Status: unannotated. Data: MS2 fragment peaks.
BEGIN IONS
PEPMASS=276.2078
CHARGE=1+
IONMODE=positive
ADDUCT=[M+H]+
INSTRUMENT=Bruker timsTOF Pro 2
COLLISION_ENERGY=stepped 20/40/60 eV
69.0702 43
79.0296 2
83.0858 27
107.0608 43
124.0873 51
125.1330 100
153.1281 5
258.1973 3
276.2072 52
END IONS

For [M+H]+ the neutral molecule weighs 276.2078 - 1.0073 = 275.2005.
Formula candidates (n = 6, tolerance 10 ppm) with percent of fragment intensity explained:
C13H26FN3O2 -1.4 ppm, 64%
C16H25N3O +2.8 ppm, 100%
C9H22FN9 +8.4 ppm, 80%
Anyone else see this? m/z 153.1281 fits C10H17O+ from C16H25N3O but nothing from C9H22FN9.
The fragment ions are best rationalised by C16H25N3O (delta +2.8 ppm, RDBE 6).
MS2 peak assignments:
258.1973 C16H24N3+, loss of water (H2O)
153.1281 C10H17O+, loss of C6H9N3
125.1330 C9H17+, loss of C7H9N3O
124.0873 C6H10N3+, loss of C10H16O
107.0608 C6H7N2+, loss of C10H19NO
83.0858 C6H11+, loss of C10H15N3O
69.0702 C5H9+, loss of C11H17N3O
Candidate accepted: N(C(=O)C1CC(C)CC(C)(C)C1)C(C)c1cnccn1, C16H25N3O.
